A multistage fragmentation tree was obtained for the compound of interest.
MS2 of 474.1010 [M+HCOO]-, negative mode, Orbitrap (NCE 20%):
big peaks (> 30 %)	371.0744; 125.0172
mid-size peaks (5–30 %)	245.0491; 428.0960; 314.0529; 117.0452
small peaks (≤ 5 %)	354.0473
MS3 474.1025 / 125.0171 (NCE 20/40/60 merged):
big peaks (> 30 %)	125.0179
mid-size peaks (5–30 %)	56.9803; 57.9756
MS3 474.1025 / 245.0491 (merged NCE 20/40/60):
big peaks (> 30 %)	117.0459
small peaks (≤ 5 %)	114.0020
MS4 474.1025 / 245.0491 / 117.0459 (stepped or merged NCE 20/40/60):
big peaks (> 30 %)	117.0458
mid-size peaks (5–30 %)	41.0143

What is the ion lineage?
C19H20N7O4S2-, minus C14H15N5O4S gives C5H5N2S-
Question: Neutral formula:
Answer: C18H19N7O2S2
Question: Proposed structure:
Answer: CNC(=O)NC(=O)CSc1nnc(CSc2ccc(C)nn2)n1-c1ccccc1
